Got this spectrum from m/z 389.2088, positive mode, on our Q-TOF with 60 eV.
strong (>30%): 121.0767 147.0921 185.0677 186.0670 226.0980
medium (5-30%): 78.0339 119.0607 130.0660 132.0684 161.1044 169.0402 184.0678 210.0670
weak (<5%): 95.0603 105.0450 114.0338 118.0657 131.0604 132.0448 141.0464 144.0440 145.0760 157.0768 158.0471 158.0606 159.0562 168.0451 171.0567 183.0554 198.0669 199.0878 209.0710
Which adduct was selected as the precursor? [M+H]+. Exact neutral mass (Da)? 388.2012. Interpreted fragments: 226.0980 C13H12N3O+, 186.0670 C10H8N3O+, 169.0402 C10H5N2O+, 147.0921 C9H11N2+, 121.0767 C7H9N2+. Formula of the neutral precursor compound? C22H24N6O. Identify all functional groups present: tertiary amine, benzene ring, pyridine, piperazine, furan, pyrimidine. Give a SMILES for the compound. c1ccc(N2CCN(CC(C)Nc3ncnc4c3oc3ccccc34)CC2)nc1.
